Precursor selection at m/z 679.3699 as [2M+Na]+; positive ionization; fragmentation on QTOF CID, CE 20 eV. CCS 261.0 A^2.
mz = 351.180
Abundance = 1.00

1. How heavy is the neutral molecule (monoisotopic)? 328.1899
2. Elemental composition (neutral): C18H24N4O2
3. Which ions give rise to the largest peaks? 351.180 C18H24N4NaO2+
